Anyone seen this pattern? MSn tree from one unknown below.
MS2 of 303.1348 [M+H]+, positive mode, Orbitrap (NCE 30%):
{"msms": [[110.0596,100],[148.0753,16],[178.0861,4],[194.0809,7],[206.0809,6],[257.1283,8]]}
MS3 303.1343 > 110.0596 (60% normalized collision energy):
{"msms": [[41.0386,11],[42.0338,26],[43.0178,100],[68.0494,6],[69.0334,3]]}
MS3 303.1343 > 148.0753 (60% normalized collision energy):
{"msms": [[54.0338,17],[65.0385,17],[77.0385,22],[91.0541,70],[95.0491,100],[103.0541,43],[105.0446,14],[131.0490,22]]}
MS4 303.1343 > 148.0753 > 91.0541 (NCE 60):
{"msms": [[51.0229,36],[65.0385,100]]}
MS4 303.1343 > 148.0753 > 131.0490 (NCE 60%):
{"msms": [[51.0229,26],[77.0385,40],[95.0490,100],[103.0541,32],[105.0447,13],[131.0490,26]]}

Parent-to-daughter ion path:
C16H19N2O4+ -(C10H11NO3)-> C6H8NO+
C16H19N2O4+ -(C7H9NO3)-> C9H10NO+ -(C2H3NO)-> C7H7+
C16H19N2O4+ -(C7H9NO3)-> C9H10NO+ -(H3N)-> C9H7O+
1. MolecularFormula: C16H18N2O4
2. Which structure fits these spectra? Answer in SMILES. C(=O)(O)C1c2ccccc2OCCN1Cc1nc(C)c(C)o1
